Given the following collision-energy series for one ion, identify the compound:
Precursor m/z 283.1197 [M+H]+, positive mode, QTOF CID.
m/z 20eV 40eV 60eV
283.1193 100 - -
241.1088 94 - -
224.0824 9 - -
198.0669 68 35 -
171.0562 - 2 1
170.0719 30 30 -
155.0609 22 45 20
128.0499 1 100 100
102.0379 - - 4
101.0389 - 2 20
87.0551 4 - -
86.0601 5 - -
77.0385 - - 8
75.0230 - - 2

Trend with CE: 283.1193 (C15H15N4O2+) dominant early, 128.0499 (C9H6N+) dominant late.
1. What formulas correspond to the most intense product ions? 241.1088 C13H13N4O+; 198.0669 C11H8N3O+; 170.0719 C10H8N3+; 128.0499 C9H6N+
2. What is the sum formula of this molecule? C15H14N4O2
3. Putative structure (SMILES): CC(=O)NC(C)c1nc(-c2ccc3ccccc3n2)no1
